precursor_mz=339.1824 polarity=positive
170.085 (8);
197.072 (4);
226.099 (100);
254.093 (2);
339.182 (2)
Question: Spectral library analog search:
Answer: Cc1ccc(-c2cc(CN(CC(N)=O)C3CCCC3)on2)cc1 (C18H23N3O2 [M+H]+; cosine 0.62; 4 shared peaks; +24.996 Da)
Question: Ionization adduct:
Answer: [M+H]+
Question: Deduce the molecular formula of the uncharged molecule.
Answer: C19H22N4O2
Question: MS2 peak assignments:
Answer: 226.099 C13H12N3O+, 197.072 C12H9N2O+, 170.085 C11H10N2+
Question: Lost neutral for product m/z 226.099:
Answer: C6H11NO
Question: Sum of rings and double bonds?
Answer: 11
Question: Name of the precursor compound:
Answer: N-[2-oxo-2-(piperidin-1-yl)ethyl]-4-[(pyridin-4-yl)amino]benzamide
Question: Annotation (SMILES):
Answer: O=C(NCC(=O)N1CCCCC1)c1ccc(Nc2ccncc2)cc1
Question: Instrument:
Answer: Bruker timsTOF Pro 2
Question: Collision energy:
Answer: 40 eV
Question: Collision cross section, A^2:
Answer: 200.8
